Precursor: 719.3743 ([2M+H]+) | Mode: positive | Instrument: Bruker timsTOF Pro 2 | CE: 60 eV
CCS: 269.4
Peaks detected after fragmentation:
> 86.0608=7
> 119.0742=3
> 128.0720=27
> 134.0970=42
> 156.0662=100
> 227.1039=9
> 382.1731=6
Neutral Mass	359.1845
Formula	C19H25N3O4
Groups	amide; alcohol; benzene ring; pyrrolidine
Smiles	CC(=O)N1CC(O)CC1C(=O)NC(C)C(=O)N1c2ccccc2CC1C
